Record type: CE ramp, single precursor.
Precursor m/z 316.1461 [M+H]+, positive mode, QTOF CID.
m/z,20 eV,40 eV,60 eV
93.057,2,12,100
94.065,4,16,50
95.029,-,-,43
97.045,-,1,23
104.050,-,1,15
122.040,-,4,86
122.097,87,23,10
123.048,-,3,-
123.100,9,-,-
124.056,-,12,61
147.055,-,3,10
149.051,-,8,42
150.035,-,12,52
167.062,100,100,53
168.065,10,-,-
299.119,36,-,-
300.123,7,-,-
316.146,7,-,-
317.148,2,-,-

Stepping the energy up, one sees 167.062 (C8H8FN2O+) lose its lead to 93.057 (C6H7N+).
Top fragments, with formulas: 299.119 C17H16FN2O2+, 167.062 C8H8FN2O+, 150.035 C8H5FNO+, 149.051 C8H6FN2+, 147.055 C8H7N2O+, 124.056 C7H7FN+, 122.097 C8H12N+, 122.040 C7H5FN+. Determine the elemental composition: C17H18FN3O2. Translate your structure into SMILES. CCN(C(=O)CNc1ccc(F)c(C(N)=O)c1)c1ccccc1.
